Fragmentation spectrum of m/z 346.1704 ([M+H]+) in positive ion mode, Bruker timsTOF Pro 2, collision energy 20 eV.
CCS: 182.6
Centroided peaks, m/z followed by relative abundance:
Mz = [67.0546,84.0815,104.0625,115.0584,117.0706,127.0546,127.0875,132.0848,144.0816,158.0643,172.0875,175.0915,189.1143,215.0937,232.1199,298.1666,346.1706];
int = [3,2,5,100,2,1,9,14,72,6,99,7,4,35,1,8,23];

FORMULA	C17H23N5OS
SMILES	CSC1(CNC(=O)NC(C)c2ccc(-n3ccnn3)cc2)CCC1
